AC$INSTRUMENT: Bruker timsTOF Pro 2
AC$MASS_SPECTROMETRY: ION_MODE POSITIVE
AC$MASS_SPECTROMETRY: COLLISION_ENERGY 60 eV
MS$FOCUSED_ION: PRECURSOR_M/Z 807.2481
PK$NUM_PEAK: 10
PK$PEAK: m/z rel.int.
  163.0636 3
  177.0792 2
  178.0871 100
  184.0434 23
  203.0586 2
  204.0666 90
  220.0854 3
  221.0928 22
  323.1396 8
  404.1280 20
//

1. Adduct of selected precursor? [2M+H]+
2. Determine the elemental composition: C19H21N3O5S
3. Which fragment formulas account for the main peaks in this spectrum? 323.1396 C19H19N2O3+, 221.0928 C11H13N2O3+, 204.0666 C11H10NO3+, 184.0434 C8H10NO2S+, 178.0871 C10H12NO2+
4. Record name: 5,7-dimethoxy-N-[1-(3-sulfamoylphenyl)ethyl]-1H-indole-2-carboxamide
5. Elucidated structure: COc1cc(OC)c2[nH]c(C(=O)NC(C)c3cccc(S(N)(=O)=O)c3)cc2c1
